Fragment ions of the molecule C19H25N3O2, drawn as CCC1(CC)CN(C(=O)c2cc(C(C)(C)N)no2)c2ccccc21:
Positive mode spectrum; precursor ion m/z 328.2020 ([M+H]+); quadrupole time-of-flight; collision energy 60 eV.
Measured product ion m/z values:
- 68.0136/86 [C3H2NO+]
- 77.0389/28 [C6H5+]
- 80.0497/44 [C5H6N+]
- 115.0549/60 [C9H7+]
- 116.0513/39 [C8H6N+]
- 117.0579/49 [C8H7N+]
- 118.0658/52
- 128.0504/69
- 130.0657/54
- 132.0452/100 [C8H6NO+]
- 132.0819/28
- 142.0660/73 [C10H8N+]
- 144.0809/29 [C10H10N+]
- 146.0611/30
- 156.0809/36 [C11H10N+]
- 160.0766/31
CCS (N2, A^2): 195.6
